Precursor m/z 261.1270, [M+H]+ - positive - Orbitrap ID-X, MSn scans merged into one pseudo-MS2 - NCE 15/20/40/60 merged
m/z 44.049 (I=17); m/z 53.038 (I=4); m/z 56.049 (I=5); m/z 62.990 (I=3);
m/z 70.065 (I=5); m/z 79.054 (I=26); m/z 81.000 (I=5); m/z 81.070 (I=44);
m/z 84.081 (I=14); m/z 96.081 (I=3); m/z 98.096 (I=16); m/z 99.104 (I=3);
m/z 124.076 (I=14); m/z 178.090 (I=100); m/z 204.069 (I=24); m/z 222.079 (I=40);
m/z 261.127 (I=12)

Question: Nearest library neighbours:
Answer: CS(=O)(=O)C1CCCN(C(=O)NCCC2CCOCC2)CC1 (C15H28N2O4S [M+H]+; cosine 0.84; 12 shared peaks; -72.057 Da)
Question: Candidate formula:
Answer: C11H20N2O3S
Question: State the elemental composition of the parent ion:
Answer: C11H21N2O3S+
Question: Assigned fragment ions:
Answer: 178.090 C7H16NO2S+; 81.070 C6H9+; 79.054 C6H7+
Question: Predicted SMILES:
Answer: C(=O)(NC1CC1)N1CCCC(CS(C)(=O)=O)C1
